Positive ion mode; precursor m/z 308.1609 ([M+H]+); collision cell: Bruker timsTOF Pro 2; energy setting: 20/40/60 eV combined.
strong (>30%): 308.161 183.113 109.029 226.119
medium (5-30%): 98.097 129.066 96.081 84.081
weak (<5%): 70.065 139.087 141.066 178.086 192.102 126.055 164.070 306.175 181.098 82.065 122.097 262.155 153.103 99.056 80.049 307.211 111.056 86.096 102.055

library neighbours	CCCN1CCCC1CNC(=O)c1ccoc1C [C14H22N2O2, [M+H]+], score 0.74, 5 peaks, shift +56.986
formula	C15H21N3O4
fragments	226.119 C10H16N3O3+, 183.113 C9H15N2O2+, 129.066 C5H9N2O2+, 109.029 C6H5O2+, 98.097 C6H12N+, 96.081 C6H10N+, 84.081 C5H10N+, 70.065 C4H8N+
smiles	Cc1ccoc1C(=O)NC1CCN(CC2COC(=O)N2)CC1
name	3-methyl-N-{1-[(2-oxo-1,3-oxazolidin-4-yl)methyl]piperidin-4-yl}furan-2-carboxamide
